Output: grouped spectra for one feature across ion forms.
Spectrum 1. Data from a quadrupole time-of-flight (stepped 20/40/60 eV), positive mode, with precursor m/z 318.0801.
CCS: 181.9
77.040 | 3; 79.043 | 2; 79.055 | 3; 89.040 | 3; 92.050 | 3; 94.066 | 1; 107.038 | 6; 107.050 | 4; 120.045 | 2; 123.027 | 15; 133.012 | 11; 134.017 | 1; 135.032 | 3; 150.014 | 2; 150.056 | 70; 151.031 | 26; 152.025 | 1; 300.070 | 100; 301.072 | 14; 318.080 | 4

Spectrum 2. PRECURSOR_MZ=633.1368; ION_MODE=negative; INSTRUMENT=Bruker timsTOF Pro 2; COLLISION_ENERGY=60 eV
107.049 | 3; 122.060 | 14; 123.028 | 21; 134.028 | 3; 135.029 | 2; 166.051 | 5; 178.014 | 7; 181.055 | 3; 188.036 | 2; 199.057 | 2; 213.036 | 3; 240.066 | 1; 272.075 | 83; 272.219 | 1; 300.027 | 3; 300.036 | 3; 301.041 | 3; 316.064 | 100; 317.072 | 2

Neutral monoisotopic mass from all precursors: 317.0728 from 318.0801 as [M+H]+, 317.0720 from 633.1368 as [2M-H]-.
1. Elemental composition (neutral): C16H15NO4S
2. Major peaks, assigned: from the [M+H]+ precursor, 300.070 C16H14NO3S+; 150.056 C8H8NO2+; 133.012 C8H5S+; 123.027 C7H7S+; 107.038 C6H5NO+
3. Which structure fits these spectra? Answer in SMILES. COc1cc(NC(=O)C2CC2c2ccsc2)ccc1C(=O)O
